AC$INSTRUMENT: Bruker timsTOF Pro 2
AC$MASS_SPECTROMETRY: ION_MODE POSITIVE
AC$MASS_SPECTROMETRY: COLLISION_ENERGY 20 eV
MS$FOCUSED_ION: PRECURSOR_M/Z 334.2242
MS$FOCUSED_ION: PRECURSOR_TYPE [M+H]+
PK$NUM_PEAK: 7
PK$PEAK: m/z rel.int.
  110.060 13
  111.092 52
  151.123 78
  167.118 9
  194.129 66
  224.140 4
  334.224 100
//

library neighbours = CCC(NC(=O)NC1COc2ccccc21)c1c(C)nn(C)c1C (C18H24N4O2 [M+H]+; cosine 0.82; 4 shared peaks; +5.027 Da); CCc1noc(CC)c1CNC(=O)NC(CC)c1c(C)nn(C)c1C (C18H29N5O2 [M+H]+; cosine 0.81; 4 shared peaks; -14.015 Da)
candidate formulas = C17H27N5O2 (+1.3 ppm), C14H28FN5O3 (-2.1 ppm), C12H28ClN9 (+3.9 ppm), C12H27F4N5O (+5.3 ppm), C14H31N5O2S (-8.8 ppm); 12 CHNOPSFCl formulas within 10 ppm
formula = C17H27N5O2
smiles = CCC(NC(=O)N(C)Cc1c(C)noc1C)c1c(C)nn(C)c1C
